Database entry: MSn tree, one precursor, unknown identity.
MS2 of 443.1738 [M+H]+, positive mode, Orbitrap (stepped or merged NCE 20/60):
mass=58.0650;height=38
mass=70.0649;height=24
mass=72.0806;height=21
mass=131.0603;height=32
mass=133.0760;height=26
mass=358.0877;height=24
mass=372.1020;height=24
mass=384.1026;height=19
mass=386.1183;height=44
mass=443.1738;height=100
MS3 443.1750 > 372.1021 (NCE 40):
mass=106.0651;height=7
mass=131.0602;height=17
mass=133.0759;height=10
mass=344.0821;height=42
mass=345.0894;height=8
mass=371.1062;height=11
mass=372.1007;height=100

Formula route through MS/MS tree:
C25H24ClN6+ -(C4H9N)-> C21H15ClN5+
FORMULA: C25H23ClN6
SMILES: c12ccc(-c3nc4ccc(N5CCN(C)CC5)cc4[nH]3)cc1[nH]c(-c1ccc(Cl)cc1)n2
